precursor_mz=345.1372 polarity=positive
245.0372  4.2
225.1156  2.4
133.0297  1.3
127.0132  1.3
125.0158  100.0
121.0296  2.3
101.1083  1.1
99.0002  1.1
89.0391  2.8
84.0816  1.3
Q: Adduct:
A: [M+H]+
Q: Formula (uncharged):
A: C19H21ClN2O2
Q: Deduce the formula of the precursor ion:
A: C19H22ClN2O2+
Q: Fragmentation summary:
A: 245.0372 C14H10ClO2+; 125.0158 C7H6Cl+
Q: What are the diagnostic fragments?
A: 125.0158 = chlorobenzyl
Q: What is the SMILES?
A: NCC1CCN(C(=O)c2ccccc2OCc2ccccc2Cl)C1
Q: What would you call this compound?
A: 1-(1-{2-[(2-chlorophenyl)methoxy]benzoyl}pyrrolidin-3-yl)methanamine
Q: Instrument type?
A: Bruker timsTOF Pro 2
Q: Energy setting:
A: 40 eV
Q: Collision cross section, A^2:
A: 173.0
